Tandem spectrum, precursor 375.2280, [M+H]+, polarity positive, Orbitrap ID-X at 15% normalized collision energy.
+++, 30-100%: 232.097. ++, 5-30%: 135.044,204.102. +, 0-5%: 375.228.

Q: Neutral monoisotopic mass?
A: 374.2206
Q: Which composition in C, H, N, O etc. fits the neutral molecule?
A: C21H30N2O4
Q: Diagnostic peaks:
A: 135.044 = methylenedioxybenzyl or methoxybenzoyl
Q: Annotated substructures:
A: amide; methoxy; benzene ring; pyrrolidine
Q: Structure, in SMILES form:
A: COc1ccc(C(=O)N2CCCC2C(=O)NCC2CCOC2C(C)C)cc1
